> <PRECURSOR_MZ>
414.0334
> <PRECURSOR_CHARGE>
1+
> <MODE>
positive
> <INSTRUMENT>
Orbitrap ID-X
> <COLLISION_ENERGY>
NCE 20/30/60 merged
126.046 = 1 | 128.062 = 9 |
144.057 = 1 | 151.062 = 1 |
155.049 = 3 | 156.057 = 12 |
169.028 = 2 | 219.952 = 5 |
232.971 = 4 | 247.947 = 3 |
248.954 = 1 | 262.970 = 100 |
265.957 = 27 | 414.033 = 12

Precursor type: [M+H]+. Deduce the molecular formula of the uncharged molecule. C20H16BrNO4. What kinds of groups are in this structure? amide, methoxy, benzene ring, aryl bromide. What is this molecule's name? 4-bromo-N-(2,3-dihydro-1,4-benzodioxin-6-yl)-3-methoxynaphthalene-2-carboxamide. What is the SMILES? COc1c(C(=O)Nc2ccc3c(c2)OCCO3)cc2ccccc2c1Br.
